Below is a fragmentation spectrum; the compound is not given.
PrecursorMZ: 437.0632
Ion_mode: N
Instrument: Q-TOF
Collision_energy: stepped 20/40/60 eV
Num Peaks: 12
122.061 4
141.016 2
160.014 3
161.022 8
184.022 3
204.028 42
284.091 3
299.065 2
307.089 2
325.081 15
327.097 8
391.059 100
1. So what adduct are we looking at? [M+HCOO]-
2. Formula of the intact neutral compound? C15H15F3N2O5S
3. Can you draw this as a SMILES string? NC(=O)C1CCS(=O)(=O)C12CN(C(=O)c1ccc(C(F)(F)F)c(O)c1)C2
